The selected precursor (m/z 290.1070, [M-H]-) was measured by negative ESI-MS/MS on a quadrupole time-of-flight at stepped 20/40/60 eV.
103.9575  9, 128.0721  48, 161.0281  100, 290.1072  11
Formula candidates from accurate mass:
C8H17F4N5S (+0.7 ppm), C12H21NO5S (+0.8 ppm), C16H21NS2 (+9.4 ppm); 29 CHNOPSFCl formulas within 10 ppm
Give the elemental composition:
C12H21NO5S
Peak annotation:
161.0281 C6H9O3S-, 128.0721 C6H10NO2-, 103.9575 C2O3S-
Anyone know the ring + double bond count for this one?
3
Structural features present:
carboxylic acid; amide; sulfone; piperidine
Structure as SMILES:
CC(C)(C)S(=O)(=O)CC(=O)N1CCC(C(=O)O)CC1
